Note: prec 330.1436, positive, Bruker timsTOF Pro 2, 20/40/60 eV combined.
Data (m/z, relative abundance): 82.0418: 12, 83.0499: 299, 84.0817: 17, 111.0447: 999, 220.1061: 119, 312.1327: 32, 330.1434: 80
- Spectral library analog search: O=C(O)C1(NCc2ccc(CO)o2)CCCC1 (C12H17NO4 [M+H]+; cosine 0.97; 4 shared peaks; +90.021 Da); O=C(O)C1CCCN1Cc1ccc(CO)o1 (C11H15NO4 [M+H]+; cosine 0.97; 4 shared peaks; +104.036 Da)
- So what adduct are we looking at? [M+H]+
- Assigned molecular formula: C15H18F3N3O2
- In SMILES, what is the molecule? OCc1ccc(CN2CCC(n3ccc(C(F)(F)F)n3)CC2)o1
- What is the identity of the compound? [5-({4-[3-(trifluoromethyl)-1H-pyrazol-1-yl]piperidin-1-yl}methyl)furan-2-yl]methanol
